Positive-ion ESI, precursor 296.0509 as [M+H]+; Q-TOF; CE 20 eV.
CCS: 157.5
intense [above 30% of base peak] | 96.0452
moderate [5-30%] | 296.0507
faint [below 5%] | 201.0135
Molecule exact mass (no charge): 295.0427
What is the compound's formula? C12H10FN3O3S
Top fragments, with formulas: 201.0135 C7H6FN2O2S+
Moieties: nitrile; sulfonamide; benzene ring; aryl fluoride
Give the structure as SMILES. c1ccc(S(=O)(=O)NCc2ncc(C)o2)c(C#N)c1F
